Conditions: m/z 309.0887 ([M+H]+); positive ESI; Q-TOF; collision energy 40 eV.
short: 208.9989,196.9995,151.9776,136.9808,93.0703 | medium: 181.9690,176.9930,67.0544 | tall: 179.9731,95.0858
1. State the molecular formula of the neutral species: C12H15F3N2O2S
2. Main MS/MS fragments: 179.9731 C5HF3NOS+; 176.9930 C5H3F2N2OS+; 151.9776 C4HF3NS+; 95.0858 C7H11+; 67.0544 C5H7+
3. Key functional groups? amide, alcohol, thiazole, trifluoromethyl
4. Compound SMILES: O=C(NCC1CCCCC1O)c1ncsc1C(F)(F)F
